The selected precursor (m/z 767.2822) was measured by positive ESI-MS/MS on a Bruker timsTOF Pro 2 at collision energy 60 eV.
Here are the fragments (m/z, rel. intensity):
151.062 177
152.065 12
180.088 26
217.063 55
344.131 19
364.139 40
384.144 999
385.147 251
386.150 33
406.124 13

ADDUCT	[2M+H]+
NEUTRAL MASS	383.1369
FORMULA	C17H17F4N5O
PRECURSOR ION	C34H35F8N10O2+
SMILES	O=C(c1nc2n(n1)CCCN2)N1CCCC1c1cccc(C(F)(F)F)c1F
NAME	2-[2-fluoro-3-(trifluoromethyl)phenyl]-1-{4H,5H,6H,7H-[1,2,4]triazolo[1,5-a]pyrimidine-2-carbonyl}pyrrolidine
